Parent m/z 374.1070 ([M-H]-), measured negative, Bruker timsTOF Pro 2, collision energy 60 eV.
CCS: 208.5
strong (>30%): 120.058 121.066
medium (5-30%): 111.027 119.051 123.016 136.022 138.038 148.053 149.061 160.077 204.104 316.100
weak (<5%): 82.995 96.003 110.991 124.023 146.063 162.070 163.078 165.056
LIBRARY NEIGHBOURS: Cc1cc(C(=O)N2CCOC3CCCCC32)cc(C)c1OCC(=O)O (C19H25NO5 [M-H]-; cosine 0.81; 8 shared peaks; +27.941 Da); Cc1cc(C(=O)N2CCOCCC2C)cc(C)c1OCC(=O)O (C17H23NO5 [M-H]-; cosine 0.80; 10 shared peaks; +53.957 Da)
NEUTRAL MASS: 375.1140
FORMULA: C19H21NO5S
FRAGMENTS: 316.100 C17H18NO3S-; 121.066 C8H9O-; 120.058 C8H8O-
SMILES: Cc1cc(C(=O)N2CCOC(c3ccsc3)C2)cc(C)c1OCC(=O)O
